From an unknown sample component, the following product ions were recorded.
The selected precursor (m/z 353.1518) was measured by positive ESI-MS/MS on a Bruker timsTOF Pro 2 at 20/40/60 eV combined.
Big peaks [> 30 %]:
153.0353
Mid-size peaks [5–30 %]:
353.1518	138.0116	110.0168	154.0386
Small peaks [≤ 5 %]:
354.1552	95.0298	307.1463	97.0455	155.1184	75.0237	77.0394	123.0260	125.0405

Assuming [M+H]+, what neutral mass results? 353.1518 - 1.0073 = 352.1445 Da.
Elemental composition C17H21FN2O5 (+3.0 ppm, RDBE 8), picked from 68 formulas within 10 ppm.
Here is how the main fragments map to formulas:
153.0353 C8H6FO2+, loss of C9H16N2O3
138.0116 C7H3FO2+, loss of C10H19N2O3
110.0168 C6H3FO+, loss of C11H19N2O4
95.0298 C6H4F+, loss of C11H18N2O5
The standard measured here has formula C17H21FN2O5 and structure COc1cccc(F)c1C(=O)N1CCN(C2(C(=O)O)CCOC2)CC1.
